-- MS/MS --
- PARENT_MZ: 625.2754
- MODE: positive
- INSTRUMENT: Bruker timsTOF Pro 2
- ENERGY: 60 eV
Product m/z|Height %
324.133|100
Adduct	[2M+Na]+
Neutral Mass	301.1426
Formula	C16H19N3O3
Fragments	324.133 C16H19N3NaO3+
